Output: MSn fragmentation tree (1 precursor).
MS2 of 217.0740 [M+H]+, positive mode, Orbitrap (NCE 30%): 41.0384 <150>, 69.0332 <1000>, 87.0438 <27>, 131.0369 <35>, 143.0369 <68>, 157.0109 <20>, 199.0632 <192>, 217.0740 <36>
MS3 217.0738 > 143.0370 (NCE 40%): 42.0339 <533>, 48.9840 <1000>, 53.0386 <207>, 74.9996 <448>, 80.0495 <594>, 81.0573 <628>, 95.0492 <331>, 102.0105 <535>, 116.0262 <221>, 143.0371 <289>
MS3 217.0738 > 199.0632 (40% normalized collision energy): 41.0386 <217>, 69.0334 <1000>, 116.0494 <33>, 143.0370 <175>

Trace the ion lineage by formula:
C9H14ClN2O2+ -(C3H6O2)-> C6H8ClN2+
C9H14ClN2O2+ -(H2O)-> C9H12ClN2O+
Q: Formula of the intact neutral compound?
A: C9H13ClN2O2
Q: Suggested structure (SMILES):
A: Cc1nn(CC(C)C(=O)O)c(C)c1Cl
Q: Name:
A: 3-(4-chloro-3,5-dimethyl-1H-pyrazol-1-yl)-2-methylpropanoic acid
